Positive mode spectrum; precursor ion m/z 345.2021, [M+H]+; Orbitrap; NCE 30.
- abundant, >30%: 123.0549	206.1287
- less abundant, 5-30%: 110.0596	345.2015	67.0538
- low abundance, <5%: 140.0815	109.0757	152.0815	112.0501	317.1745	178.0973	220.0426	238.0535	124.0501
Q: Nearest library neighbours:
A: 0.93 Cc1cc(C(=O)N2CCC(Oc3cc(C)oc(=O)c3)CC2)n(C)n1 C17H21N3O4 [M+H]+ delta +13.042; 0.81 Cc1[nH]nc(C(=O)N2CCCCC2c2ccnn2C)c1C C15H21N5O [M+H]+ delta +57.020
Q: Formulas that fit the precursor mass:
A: C12H25ClN10 (-1.1 ppm), C15H23F3N6 (+3.5 ppm), C17H24N6O2 (-3.6 ppm), C17H29FN2O2S (+4.2 ppm); 20 CHNOPSFCl formulas within 5 ppm
Q: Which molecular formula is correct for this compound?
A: C17H24N6O2
Q: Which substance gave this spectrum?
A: 3-ETHOXY-N-[1-(1-ETHYL-1H-PYRAZOLE-5-CARBONYL)PIPERIDIN-4-YL]PYRAZIN-2-AMINE
Q: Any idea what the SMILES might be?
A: CCOc1nccnc1NC1CCN(C(=O)c2ccnn2CC)CC1
